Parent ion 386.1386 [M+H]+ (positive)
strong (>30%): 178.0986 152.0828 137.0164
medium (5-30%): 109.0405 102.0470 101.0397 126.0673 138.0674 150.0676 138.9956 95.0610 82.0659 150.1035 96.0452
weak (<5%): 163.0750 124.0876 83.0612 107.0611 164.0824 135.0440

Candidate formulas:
C11H22Cl2FN9O (+1.3 ppm), C19H20ClN5O2 (+2.0 ppm), C12H22F3N7S2 (-4.4 ppm), C13H24F5NO4S (-8.6 ppm); 114 CHNOPSFCl formulas within 10 ppm
What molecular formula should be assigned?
C19H20ClN5O2
Composition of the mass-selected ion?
C19H21ClN5O2+
Fragment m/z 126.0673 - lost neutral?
C14H13ClN2O
Elucidated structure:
COc1ccnc(N2CCN(Cc3ncc(-c4ccccc4Cl)o3)CC2)n1
MS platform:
Bruker timsTOF Pro 2
Energy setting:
60 eV
CCS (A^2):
192.3
